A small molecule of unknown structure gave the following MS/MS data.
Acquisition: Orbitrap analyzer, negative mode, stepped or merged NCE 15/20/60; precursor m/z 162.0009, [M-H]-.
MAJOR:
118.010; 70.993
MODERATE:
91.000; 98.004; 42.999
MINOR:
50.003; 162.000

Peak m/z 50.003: C3N-. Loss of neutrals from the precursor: CO2 (carbon dioxide) to 118.010. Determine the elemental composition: C5H3F2NO3. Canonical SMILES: O=C(O)c1ocnc1C(F)F.
